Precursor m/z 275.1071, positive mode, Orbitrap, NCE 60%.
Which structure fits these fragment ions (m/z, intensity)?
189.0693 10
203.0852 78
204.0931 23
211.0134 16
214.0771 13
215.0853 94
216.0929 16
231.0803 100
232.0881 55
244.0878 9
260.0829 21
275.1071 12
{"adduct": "[M+H]+", "formula": "C19H14O2", "smiles": "C=C=CC(=O)c1ccccc1C#Cc1ccc(OC)cc1"}
